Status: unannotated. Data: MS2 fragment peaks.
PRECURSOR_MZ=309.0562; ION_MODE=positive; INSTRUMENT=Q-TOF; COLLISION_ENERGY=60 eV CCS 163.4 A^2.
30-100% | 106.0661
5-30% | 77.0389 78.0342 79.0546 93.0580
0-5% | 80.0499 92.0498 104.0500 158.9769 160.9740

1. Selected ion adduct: [M+H]+
2. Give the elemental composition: C15H14Cl2N2O
3. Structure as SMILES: O=C(Cc1c(Cl)cccc1Cl)NCCc1cccnc1
